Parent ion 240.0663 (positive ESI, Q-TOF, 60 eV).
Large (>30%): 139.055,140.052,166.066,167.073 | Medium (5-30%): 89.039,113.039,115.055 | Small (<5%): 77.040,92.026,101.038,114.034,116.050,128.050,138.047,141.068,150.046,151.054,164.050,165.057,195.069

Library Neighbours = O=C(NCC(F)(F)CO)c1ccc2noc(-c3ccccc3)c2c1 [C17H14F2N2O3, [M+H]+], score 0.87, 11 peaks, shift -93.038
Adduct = [M+H]+
Neutral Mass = 239.0582
Candidate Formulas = C14H9NO3 (+3.3 ppm), C6H13N3O5S (+6.0 ppm), C9H9F4NO2 (+8.7 ppm), C7H6FN7O2 (+9.7 ppm); 18 CHNOPSFCl formulas within 10 ppm
Formula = C14H9NO3
Fragments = 167.073 C12H9N+; 166.066 C12H8N+; 165.057 C12H7N+
Smiles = O=C(O)c1ccc2noc(-c3ccccc3)c2c1
Name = 3-phenyl-2,1-benzoxazole-5-carboxylic acid
